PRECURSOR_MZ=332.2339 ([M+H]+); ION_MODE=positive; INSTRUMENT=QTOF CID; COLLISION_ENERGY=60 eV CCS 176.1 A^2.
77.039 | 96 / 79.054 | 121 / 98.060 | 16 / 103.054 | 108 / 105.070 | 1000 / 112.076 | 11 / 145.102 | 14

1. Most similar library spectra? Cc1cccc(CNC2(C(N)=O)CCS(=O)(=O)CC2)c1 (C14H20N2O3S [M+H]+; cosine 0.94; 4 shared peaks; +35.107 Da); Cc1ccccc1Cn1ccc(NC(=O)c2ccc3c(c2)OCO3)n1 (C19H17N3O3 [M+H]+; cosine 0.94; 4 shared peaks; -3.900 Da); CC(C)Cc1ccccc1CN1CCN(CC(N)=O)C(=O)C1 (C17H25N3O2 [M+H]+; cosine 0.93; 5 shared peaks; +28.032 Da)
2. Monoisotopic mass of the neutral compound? 331.2260
3. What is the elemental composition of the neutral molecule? C19H29N3O2
4. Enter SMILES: CCC(Cc1ccc(C)cc1)N(C)C(=O)NC1CCC(=O)N(C)C1
